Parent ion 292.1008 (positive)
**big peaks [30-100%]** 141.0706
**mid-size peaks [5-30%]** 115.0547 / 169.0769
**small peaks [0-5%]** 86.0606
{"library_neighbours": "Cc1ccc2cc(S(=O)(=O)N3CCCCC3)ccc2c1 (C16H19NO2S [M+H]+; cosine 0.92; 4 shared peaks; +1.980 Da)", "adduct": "[M+H]+", "candidate_formulas": "C10H20F3NOS2 (-1.1 ppm), C15H17NO3S (+2.1 ppm), C12H16ClF2N3O (-5.1 ppm), C16H10FN5 (+5.2 ppm), C15H14FNO4 (+9.7 ppm); 30 CHNOPSFCl formulas within 10 ppm", "formula": "C15H17NO3S", "name": "4-[(6-methylnaphthalen-2-yl)sulfonyl]morpholine", "smiles": "Cc1ccc2cc(S(=O)(=O)N3CCOCC3)ccc2c1", "instrument": "Bruker timsTOF Pro 2", "collision_energy": "40 eV", "ccs": "164.4"}
